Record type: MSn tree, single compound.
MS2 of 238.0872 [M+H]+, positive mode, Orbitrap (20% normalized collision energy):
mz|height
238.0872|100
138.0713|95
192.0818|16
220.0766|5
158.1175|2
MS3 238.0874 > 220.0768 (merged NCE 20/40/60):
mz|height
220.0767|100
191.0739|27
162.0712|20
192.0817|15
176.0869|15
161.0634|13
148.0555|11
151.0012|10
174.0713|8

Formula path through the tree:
C12H13FNO3+ -(H2O)-> C12H11FNO2+
1. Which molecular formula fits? C12H12FNO3
2. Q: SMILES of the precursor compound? Cc1ccc(N2CC(C(=O)O)CC2=O)cc1F
3. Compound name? 1-(3-fluoro-4-methylphenyl)-5-oxopyrrolidine-3-carboxylic acid
